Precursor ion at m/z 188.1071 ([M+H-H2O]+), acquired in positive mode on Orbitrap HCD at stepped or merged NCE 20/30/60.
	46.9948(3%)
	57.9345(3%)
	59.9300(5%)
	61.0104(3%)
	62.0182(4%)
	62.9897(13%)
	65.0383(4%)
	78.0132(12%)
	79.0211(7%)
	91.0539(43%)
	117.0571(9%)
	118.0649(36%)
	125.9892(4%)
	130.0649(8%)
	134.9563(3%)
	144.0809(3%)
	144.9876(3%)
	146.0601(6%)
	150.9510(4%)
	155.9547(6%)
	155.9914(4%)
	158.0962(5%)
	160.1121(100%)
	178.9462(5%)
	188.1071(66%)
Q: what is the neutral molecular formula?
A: C12H15NO2
Q: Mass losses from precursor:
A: CO (carbon monoxide) to 160.1121
Q: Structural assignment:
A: O=C(O)Cc1ccccc1N1CCCC1
